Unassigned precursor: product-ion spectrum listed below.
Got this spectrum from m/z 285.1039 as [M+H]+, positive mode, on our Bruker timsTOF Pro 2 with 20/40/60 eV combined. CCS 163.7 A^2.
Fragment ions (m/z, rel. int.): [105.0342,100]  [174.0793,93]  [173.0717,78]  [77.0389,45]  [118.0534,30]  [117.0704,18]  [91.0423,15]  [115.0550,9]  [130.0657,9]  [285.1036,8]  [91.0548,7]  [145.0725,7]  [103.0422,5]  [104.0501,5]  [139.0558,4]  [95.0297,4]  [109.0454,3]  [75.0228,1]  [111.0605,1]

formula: C16H13FN2O2
smiles: CC(Oc1ccccc1F)c1nnc(-c2ccccc2)o1
